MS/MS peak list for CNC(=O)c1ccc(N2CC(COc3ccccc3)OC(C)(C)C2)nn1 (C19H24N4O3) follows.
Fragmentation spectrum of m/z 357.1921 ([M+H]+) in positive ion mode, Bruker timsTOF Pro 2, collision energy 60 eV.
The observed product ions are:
77.0392|1.00;79.0296|0.74;79.0547|0.35;91.0547|0.20;103.0547|0.26;105.0703|0.68;107.0485|0.33;119.0603|0.21;120.0561|0.39;132.0587|0.23;134.0717|0.87;146.0715|0.21;147.0707|0.65;148.0874|0.39;165.0775|0.96;174.1031|0.19;191.0931|0.76;205.1085|0.34;247.1562|0.24
Collision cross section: 186.8
